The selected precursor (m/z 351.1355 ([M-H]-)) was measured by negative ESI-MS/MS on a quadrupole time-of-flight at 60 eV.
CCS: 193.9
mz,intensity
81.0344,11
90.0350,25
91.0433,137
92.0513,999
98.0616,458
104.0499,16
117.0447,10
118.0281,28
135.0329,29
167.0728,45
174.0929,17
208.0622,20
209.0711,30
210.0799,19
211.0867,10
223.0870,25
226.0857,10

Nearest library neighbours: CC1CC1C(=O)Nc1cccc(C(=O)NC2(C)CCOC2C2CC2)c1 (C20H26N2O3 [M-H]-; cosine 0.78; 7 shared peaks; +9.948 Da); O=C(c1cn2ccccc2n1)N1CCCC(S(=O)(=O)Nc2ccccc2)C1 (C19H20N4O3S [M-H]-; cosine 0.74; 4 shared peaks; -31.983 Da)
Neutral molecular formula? C20H20N2O4
Substructures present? ester; amide; methoxy; benzene ring
Proposed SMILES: COC(=O)c1cccc(NC(=O)c2cccc(NC(=O)C3CC3C)c2)c1
Name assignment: methyl 3-[3-(2-methylcyclopropaneamido)benzamido]benzoate
